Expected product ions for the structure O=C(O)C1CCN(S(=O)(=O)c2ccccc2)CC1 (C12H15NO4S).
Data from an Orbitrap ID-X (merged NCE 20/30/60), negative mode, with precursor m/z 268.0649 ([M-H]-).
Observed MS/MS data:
S (above 30% of base peak) | 63.9621 [O2S-] / 141.0012 [C6H5O2S-] / 156.0120 [C6H6NO2S-] / 224.0744 [C11H14NO2S-] / 268.0640 [C12H14NO4S-]
M (5-30%) | 64.9699 [HO2S-] / 92.0502 [C6H6N-] / 93.0343 [C6H5O-] / 148.0433 [C5H10NO2S-]
